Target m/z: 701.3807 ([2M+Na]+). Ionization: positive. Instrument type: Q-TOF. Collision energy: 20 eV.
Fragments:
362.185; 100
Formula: C20H25N3O2
